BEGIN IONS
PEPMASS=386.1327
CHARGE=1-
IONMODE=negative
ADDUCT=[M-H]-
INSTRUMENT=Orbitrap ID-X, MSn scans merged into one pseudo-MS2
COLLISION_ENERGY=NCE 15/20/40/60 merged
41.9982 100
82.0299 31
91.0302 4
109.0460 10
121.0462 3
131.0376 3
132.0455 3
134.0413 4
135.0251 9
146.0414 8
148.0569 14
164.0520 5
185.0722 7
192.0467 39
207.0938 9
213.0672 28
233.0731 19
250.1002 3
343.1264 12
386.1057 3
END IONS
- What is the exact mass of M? 387.1394
- Looking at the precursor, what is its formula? C20H18F2N3O3-
- Main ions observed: 233.0731 C12H10FN2O2-; 213.0672 C12H9N2O2-; 192.0467 C10H7FNO2-; 82.0299 C4H4NO-; 41.9982 CNO-
- Which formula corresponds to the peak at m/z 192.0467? C10H7FNO2-
- Assign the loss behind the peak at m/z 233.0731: C8H8FNO
- Informative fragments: 41.9982 = cyanate
- Formula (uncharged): C20H19F2N3O3
- Count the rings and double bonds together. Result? 12
- Detected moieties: amide; lactam; benzene ring; piperazine; aryl fluoride
- Compound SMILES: O=C(Cc1cccc(F)c1)NCC(=O)N1CCNC(=O)C1c1ccccc1F
